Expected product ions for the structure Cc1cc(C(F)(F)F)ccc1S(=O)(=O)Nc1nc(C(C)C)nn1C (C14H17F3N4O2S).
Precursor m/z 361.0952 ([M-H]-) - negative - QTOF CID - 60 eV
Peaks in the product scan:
281.1019:123 263.0101:85 204.9942:999 199.0490:587 179.0424:172 176.9990:927 174.0300:208 159.0416:397 156.9933:236 155.0315:89 139.0986:213 138.0906:160 137.0831:264 136.9867:89 124.0748:217 110.0718:192
CCS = 176.6
